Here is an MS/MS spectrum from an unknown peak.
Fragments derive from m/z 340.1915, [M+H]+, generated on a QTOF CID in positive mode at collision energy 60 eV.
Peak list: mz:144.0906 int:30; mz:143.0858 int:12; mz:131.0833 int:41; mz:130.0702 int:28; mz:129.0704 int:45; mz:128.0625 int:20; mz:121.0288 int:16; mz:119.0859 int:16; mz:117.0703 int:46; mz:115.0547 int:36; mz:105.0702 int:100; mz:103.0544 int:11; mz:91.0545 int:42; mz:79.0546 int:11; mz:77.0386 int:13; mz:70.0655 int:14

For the [M+H]+ case the neutral comes to 340.1915 - 1.0073 = 339.1842 Da.
31 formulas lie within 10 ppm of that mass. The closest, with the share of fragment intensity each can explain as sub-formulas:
C18H26FNO4 -1.1 ppm, 79%
C21H25NO3 +2.3 ppm, 79%
C15H26N5O2P +5.3 ppm, 79%
C14H22FN7O2 +6.8 ppm, 79%
C18H29NO3S -7.6 ppm, 79%
Result: C21H25NO3 (+2.3 ppm, RDBE 10). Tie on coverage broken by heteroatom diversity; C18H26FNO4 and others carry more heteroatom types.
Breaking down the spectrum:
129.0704 C10H9+, loss of C11H17NO3
117.0703 C9H9+, loss of C12H17NO3
115.0547 C9H7+, loss of C12H19NO3
105.0702 C8H9+, loss of C13H17NO3
91.0545 C7H7+, loss of C14H19NO3; benzyl/tropylium
Product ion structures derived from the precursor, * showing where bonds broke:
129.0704 *CC(C*)c1ccccc1C
105.0702 *C(*)c1ccccc1C
91.0545 *c1ccccc1C
Record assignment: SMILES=Cc1ccccc1C1CC(C)N(CCOc2ccccc2C(=O)O)C1; formula=C21H25NO3
